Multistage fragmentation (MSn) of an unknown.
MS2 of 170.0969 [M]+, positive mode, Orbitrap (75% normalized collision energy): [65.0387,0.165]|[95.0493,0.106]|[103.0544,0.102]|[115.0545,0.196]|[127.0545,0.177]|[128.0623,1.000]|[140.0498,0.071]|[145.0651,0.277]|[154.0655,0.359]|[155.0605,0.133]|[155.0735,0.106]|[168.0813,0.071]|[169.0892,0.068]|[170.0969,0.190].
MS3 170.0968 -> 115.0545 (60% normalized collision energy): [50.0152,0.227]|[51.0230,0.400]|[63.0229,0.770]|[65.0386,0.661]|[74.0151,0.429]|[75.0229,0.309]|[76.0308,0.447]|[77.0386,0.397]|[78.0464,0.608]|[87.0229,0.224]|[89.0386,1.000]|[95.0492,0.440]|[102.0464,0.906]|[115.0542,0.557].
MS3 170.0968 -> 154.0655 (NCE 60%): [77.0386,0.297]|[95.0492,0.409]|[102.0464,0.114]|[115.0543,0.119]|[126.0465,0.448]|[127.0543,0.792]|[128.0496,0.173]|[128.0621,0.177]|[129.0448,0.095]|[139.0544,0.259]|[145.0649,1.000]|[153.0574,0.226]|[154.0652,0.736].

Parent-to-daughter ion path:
C12H12N+ -(C3H5N)-> C9H7+
C12H12N+ -(CH4)-> C11H8N+
Q: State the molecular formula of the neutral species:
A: C12H12N+
Q: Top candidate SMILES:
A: C[n+]1ccc(-c2ccccc2)cc1
Q: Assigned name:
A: Cyperquat
